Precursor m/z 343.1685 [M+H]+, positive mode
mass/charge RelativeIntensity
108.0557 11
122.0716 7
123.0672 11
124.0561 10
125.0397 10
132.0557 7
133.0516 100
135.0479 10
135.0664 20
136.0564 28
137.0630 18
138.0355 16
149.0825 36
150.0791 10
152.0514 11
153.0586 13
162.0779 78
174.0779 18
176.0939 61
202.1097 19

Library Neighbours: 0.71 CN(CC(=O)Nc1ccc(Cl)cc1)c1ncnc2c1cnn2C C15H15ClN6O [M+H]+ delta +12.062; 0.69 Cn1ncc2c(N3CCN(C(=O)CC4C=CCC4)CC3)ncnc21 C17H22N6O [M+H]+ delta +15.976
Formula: C17H19FN6O
Precursor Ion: C17H20FN6O+
Fragments: 174.0779 C8H8N5+; 162.0779 C7H8N5+; 152.0514 C8H7FNO+; 138.0355 C7H5FNO+; 137.0630 C8H8FN+; 136.0564 C8H7FN+; 135.0664 C6H7N4+; 124.0561 C7H7FN+
Smiles: C1CN(c2ncnc3c2cnn3C)CCN1c1ccc(F)c(OC)c1
Instrument: Bruker timsTOF Pro 2
Collision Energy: 60 eV
Ccs: 185.3
